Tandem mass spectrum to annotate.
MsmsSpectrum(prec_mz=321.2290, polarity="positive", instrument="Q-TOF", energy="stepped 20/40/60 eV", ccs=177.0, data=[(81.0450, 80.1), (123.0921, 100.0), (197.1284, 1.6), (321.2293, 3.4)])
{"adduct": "[M+H]+", "neutral_mass": "320.2212", "precursor_ion": "C17H29N4O2+", "fragments": "123.0921 C7H11N2+, 81.0450 C4H5N2+", "formula": "C17H28N4O2", "rdbe": "6", "groups": "amide, tertiary amine, pyrazole", "name": "1-(oxolane-3-carbonyl)-4-{[1-(propan-2-yl)-1H-pyrazol-4-yl]methyl}-1,4-diazepane", "smiles": "CC(C)n1cc(CN2CCCN(C(=O)C3CCOC3)CC2)cn1"}
